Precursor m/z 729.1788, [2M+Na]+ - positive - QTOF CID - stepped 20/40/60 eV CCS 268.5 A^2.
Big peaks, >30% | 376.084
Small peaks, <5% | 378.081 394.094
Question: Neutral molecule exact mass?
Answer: 353.0942
Question: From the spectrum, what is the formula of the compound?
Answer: C16H17ClFN3O3
